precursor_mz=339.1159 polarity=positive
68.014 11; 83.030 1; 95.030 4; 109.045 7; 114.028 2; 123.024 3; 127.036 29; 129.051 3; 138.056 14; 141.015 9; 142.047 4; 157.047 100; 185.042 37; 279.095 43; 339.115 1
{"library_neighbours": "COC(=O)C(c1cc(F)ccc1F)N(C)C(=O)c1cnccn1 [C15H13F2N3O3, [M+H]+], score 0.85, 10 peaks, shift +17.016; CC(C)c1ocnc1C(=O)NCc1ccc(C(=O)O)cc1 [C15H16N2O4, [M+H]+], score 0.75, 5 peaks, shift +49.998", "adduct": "[M+H]+", "candidate_formulas": "C9H16F2N8O2S (+0.4 ppm), C16H16F2N2O4 (+2.4 ppm), C13H21Cl2FN4O (+2.9 ppm), C8H20F2N4O6S (+4.3 ppm), C11H17ClF2N6O2 (+4.9 ppm); 82 CHNOPSFCl formulas within 10 ppm", "formula": "C16H16F2N2O4", "smiles": "COC(=O)C(NC(=O)c1cc(C(C)C)no1)c1ccc(F)cc1F", "name": "methyl 2-(2,4-difluorophenyl)-2-{[3-(propan-2-yl)-1,2-oxazol-5-yl]formamido}acetate", "instrument": "Bruker timsTOF Pro 2", "collision_energy": "20/40/60 eV combined", "ccs": "177.4"}
